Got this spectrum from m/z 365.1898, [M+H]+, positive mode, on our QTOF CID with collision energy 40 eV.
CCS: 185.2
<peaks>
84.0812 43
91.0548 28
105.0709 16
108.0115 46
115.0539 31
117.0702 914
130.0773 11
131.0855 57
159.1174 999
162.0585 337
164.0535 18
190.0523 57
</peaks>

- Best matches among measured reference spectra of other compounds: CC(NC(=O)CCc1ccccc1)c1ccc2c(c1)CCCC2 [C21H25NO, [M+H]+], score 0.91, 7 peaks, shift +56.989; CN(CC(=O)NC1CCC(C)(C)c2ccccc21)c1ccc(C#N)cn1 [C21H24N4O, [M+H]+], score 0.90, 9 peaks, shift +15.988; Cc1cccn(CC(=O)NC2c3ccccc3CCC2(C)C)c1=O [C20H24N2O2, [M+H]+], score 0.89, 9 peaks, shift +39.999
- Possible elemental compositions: C19H28N2O3S (+1.3 ppm), C11H27ClF2N6O3 (+6.6 ppm), C13H28ClF3N4O2 (-7.6 ppm); 59 CHNOPSFCl formulas within 10 ppm
- Neutral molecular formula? C19H28N2O3S
- What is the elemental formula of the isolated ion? C19H29N2O3S+
- Fragment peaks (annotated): 190.0523 C7H12NO3S+; 162.0585 C6H12NO2S+; 159.1174 C12H15+; 131.0855 C10H11+; 117.0702 C9H9+; 115.0539 C9H7+; 108.0115 C2H6NO2S+; 84.0812 C5H10N+
- Structure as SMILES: CC1(C)CCC(NC(=O)C2CCN(S(C)(=O)=O)CC2)c2ccccc21
